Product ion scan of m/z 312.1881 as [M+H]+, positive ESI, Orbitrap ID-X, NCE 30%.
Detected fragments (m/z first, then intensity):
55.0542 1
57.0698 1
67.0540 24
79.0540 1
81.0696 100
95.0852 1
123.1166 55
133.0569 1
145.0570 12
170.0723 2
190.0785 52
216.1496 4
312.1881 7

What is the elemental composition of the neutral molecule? C16H23F2N3O
What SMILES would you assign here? Cc1cc(C(F)F)nn1CC(=O)NC(C)C1CC2CCC1C2
